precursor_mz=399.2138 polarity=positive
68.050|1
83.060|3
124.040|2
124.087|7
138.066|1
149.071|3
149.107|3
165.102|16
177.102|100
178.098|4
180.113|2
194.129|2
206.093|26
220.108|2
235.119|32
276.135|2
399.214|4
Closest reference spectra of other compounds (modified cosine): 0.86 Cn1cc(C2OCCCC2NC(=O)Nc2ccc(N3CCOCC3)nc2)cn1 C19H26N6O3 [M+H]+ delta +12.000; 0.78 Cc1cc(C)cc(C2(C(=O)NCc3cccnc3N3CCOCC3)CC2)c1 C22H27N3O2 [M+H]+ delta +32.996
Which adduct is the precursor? [M+H]+
Formulas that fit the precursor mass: C20H26N6O3 (-0.3 ppm), C14H32Cl2N8O (-2.7 ppm), C28H27FO (+4.8 ppm), C19H31ClN4O3 (-4.9 ppm); 41 CHNOPSFCl formulas within 5 ppm
Elemental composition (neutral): C20H26N6O3
Give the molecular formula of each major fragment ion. 235.119 C11H15N4O2+, 206.093 C10H12N3O2+, 177.102 C10H13N2O+, 165.102 C9H13N2O+, 124.087 C6H10N3+
Anyone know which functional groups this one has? amide, lactam, pyridine, morpholine, imidazole
Structure, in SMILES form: CN1C(=O)CC(C(=O)NCc2cccnc2N2CCOCC2)C1c1nccn1C
Instrument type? Orbitrap ID-X
Collision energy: 30% (normalized)
